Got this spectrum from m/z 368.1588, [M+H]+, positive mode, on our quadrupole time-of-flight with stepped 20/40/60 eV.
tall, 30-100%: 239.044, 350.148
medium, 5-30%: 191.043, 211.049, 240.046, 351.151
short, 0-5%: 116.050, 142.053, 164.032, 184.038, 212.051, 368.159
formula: C18H20F3N3O2
smiles: CC1(O)CCCN(C(=O)c2ccc(-n3ccc(C(F)(F)F)n3)cc2)CC1
